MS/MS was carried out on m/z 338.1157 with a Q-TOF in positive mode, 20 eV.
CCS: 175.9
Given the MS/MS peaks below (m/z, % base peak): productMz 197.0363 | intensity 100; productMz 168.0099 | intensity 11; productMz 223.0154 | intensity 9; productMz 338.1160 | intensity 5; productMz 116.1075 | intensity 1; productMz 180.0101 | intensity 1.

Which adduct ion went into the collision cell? [M+H]+
So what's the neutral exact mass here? 337.1072
So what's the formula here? C13H18F3N3O2S
Q: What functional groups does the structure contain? alcohol, urea, thiazole, trifluoromethyl
Give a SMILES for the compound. c1(CCNC(=O)NC2CCC(O)CC2)nc(C(F)(F)F)cs1
